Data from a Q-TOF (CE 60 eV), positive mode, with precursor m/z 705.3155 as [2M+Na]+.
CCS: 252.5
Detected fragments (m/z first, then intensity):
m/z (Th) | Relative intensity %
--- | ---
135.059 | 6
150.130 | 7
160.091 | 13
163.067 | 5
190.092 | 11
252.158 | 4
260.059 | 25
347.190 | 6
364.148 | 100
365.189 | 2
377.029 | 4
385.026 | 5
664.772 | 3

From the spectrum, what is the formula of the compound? C20H23NO4
Which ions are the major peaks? 150.130 C10H16N+
Deduced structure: c1(CC)cccc(OCC(O)COc2ccc3c(c2)NC(=O)CC3)c1
Proposed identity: 7-[3-(3-ethylphenoxy)-2-hydroxypropoxy]-1,2,3,4-tetrahydroquinolin-2-one
